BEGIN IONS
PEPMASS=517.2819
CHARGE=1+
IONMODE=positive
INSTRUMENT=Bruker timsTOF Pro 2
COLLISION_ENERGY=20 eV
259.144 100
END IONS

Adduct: [2M+H]+
From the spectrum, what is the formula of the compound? C15H18N2O2
Annotate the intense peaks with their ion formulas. 259.144 C15H19N2O2+
